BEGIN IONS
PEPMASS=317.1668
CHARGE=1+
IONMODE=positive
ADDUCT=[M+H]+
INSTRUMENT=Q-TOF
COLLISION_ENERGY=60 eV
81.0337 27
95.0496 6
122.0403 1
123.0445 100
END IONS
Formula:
C18H21FN2O2
Name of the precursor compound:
1-(2,5-dimethylfuran-3-carbonyl)-N-(2-fluorophenyl)piperidin-4-amine
Please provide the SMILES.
c1(C)oc(C)cc1C(=O)N1CCC(Nc2ccccc2F)CC1
